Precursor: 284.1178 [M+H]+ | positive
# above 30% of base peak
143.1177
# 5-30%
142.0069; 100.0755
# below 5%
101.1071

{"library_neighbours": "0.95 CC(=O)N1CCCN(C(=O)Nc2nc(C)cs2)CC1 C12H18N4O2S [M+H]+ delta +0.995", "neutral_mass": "283.1103", "formula": "C11H17N5O2S", "fragments": "143.1177 C7H15N2O+, 142.0069 C4H4N3OS+, 100.0755 C5H10NO+", "smiles": "CC(=O)N1CCCN(C(=O)Nc2nnc(C)s2)CC1", "instrument": "Orbitrap ID-X", "collision_energy": "20% (normalized)"}
